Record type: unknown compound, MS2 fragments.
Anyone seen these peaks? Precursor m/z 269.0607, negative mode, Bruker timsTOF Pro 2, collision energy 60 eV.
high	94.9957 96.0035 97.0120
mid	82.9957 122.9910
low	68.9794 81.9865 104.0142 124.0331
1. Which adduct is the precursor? [M-H]-
2. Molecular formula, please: C11H14N2O4S
3. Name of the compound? 2-[1-(5-carbamoylthiophen-2-yl)-N-propylformamido]acetic acid
4. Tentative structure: CCCN(CC(=O)O)C(=O)c1ccc(C(N)=O)s1
